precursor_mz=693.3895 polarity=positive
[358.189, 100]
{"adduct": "[2M+Na]+", "formula": "C21H25N3O", "precursor_ion": "C42H50N6NaO2+", "fragments": "358.189 C21H25N3NaO+", "instrument": "Bruker timsTOF Pro 2", "collision_energy": "stepped 20/40/60 eV", "ccs": "254.9"}
